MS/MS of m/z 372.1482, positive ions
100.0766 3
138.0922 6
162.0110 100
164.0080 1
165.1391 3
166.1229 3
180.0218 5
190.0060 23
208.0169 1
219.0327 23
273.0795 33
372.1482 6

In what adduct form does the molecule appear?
[M+H]+
Formulas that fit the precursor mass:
C15H19F2N5O4 (+1.1 ppm), C20H22ClN3O2 (+2.3 ppm), C18H18F5N3 (-3.1 ppm), C14H29NO6S2 (-7.3 ppm), C13H27FN3O4PS (-9.3 ppm); 77 CHNOPSFCl formulas within 10 ppm
Which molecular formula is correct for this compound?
C20H22ClN3O2
Annotate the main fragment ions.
273.0795 C15H14ClN2O+, 219.0327 C11H8ClN2O+, 190.0060 C10H5ClNO+, 162.0110 C9H5ClN+, 138.0922 C8H12NO+
Best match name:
1'-(7-chloroquinoline-2-carbonyl)-[1,4'-bipiperidin]-2-one
What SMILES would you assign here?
O=C(c1ccc2ccc(Cl)cc2n1)N1CCC(N2CCCCC2=O)CC1
Which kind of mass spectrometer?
Bruker timsTOF Pro 2
CE:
40 eV
CCS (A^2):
184.8
